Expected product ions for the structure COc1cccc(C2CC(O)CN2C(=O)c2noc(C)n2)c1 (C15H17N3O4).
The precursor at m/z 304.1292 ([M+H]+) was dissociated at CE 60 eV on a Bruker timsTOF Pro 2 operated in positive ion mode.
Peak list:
77.039 = 81% [C6H5+]
79.054 = 45% [C6H7+]
91.055 = 44% [C7H7+]
103.055 = 65% [C8H7+]
105.069 = 44% [C8H9+]
115.055 = 98% [C9H7+]
116.062 = 100% [C9H8+]
120.056 = 47% [C6H6N3+]
127.055 = 91% [C10H7+]
130.066 = 73% [C9H8N+]
131.049 = 23% [C9H7O+]
141.057 = 25% [C10H7N+]
143.073 = 24% [C10H9N+]
144.057 = 77% [C8H6N3+]
156.068 = 24%
159.069 = 43% [C10H9NO+]
